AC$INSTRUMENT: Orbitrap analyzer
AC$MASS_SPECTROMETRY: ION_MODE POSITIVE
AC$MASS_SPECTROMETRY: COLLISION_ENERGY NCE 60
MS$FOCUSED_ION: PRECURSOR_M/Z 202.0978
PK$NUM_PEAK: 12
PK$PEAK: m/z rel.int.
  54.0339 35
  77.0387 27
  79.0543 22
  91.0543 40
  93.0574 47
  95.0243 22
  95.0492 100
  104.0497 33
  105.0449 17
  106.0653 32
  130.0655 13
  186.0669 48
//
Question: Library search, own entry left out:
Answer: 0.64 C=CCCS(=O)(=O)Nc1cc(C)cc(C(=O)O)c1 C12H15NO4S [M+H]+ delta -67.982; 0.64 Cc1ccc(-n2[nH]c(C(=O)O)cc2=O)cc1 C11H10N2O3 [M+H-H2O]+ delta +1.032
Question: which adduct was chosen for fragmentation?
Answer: [M]+
Question: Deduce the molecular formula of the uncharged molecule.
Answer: C11H12N3O+
Question: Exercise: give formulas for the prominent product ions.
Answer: 186.0669 C10H8N3O+, 95.0243 C4H3N2O+, 79.0543 C6H7+, 77.0387 C6H5+
Question: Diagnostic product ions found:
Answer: 77.0387 = phenyl
Question: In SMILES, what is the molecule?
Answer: COc1cc(N)cn[n+]1-c1ccccc1
Question: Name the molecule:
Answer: amezinium
